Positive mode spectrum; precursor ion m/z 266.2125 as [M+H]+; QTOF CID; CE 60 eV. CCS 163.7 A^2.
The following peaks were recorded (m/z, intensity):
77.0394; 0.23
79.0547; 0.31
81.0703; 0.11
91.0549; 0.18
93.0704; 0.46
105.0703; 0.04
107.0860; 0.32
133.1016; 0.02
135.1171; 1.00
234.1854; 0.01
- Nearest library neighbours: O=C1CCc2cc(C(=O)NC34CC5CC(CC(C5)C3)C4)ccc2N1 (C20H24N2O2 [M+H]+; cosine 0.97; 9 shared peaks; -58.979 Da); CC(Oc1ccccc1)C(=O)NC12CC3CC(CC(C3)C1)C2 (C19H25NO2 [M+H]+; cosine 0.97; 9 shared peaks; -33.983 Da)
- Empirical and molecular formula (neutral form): C16H27NO2
- Compound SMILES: CCC(COC)NC(=O)C12CC3CC(CC(C3)C1)C2
